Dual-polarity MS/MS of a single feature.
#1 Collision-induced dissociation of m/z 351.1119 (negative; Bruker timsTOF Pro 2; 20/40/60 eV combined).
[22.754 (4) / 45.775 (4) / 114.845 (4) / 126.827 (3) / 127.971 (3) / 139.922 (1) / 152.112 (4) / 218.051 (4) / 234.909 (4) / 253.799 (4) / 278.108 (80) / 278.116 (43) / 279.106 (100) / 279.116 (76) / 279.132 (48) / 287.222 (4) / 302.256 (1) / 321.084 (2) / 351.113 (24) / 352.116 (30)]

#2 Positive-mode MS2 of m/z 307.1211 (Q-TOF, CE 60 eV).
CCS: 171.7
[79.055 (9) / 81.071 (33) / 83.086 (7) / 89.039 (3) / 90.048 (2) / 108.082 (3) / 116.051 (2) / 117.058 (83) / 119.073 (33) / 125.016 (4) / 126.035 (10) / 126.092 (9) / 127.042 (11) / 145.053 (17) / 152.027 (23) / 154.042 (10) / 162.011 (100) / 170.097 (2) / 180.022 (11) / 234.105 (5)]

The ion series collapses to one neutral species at 306.1137 from 351.1119 as [M+HCOO]-, 306.1138 from 307.1211 as [M+H]+.
formula	C16H19ClN2O2
fragments	from the [M+HCOO]- precursor, 279.106 C15H18ClNO2-; 218.051 C13H11ClO-
smiles	NC(=O)C1CCCC(C(=O)N2CCc3cc(Cl)ccc32)C1
